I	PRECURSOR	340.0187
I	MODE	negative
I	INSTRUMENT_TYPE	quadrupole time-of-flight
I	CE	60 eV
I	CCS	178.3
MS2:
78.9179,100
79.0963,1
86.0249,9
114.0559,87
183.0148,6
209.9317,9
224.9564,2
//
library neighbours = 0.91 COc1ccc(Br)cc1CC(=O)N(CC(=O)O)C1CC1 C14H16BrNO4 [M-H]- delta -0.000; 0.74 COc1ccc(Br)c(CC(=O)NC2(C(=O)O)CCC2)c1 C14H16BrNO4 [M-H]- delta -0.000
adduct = [M-H]-
formula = C14H16BrNO4
precursor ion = C14H15BrNO4-
fragments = 209.9317 C8H3BrO2-, 114.0559 C5H8NO2-, 86.0249 C3H4NO2-, 78.9179 Br-
groups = carboxylic acid; amide; methoxy; benzene ring; aryl bromide
smiles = COc1ccc(Br)c(CC(=O)N(CC(=O)O)C2CC2)c1
